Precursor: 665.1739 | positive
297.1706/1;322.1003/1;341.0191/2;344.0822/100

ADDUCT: [2M+Na]+
FORMULA: C15H13F2N3O3
RDBE: 10
INSTRUMENT: Bruker timsTOF Pro 2
COLLISION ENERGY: 40 eV
CCS: 235.1
